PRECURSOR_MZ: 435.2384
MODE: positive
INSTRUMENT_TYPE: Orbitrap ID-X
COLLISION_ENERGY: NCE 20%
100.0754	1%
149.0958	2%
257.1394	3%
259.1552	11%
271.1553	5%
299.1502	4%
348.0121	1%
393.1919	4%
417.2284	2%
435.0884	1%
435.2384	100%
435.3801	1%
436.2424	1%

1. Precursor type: [M+H]+
2. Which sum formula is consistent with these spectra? C25H30N4O3
3. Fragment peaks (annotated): 393.1919 C22H25N4O3+, 299.1502 C16H19N4O2+, 271.1553 C15H19N4O+, 259.1552 C14H19N4O+
4. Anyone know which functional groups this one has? amide, benzene ring, piperidine
5. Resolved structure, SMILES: N1(C(=O)COc2ccc(C(C)C)cc2)CCC(c2nn(C)c(=O)n2-c2ccccc2)CC1
